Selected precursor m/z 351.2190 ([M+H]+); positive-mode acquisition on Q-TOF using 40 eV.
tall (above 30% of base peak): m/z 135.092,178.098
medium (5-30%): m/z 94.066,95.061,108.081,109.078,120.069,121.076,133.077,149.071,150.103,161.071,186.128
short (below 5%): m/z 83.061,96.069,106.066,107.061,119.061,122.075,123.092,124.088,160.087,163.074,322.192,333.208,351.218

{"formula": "C21H26N4O", "name": "1'-[(3S,4S)-4-(1-methyl-1H-imidazol-4-yl)pyrrolidine-3-carbonyl]-1',2'-dihydrospiro[cyclopentane-1,3'-indole]", "smiles": "Cn1cnc(C2CNCC2C(=O)N2CC3(CCCC3)c3ccccc32)c1"}
